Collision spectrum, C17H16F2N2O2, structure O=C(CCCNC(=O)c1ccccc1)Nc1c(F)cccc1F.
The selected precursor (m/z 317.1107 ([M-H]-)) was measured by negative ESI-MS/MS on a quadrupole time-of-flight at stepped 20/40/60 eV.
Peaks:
strong (>30%): 120.045 128.032 297.105
medium (5-30%): 88.019 160.077 176.052 188.071 317.110
